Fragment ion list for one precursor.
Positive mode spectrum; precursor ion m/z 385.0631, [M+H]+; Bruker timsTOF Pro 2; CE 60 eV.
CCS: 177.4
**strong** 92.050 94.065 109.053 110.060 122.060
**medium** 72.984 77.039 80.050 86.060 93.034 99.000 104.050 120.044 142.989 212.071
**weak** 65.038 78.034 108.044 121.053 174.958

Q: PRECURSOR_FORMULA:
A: C16H18ClN2O5S+
Q: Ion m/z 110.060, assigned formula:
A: C6H8NO+
Q: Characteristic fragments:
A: 77.039 = phenyl
Q: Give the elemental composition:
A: C16H17ClN2O5S
Q: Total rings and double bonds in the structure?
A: 9
Q: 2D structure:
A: CCNC(=O)COc1cccc(NS(=O)(=O)c2cccc(Cl)c2O)c1
Q: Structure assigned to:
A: 2-[3-(3-chloro-2-hydroxybenzenesulfonamido)phenoxy]-N-ethylacetamide
